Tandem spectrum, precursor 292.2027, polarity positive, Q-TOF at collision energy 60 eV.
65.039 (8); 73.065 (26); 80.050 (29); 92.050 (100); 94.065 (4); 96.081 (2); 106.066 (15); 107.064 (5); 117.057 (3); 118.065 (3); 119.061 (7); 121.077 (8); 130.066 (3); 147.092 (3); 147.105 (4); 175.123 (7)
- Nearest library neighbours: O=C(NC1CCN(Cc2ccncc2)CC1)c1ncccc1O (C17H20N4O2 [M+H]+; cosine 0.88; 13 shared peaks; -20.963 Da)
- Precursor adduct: [M+H]+
- Molecular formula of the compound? C16H25N3O2
- Index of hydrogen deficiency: 6
- Chemical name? 2-methoxy-2-methyl-N-{1-[(pyridin-4-yl)methyl]piperidin-4-yl}propanamide
- Predicted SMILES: COC(C)(C)C(=O)NC1CCN(Cc2ccncc2)CC1
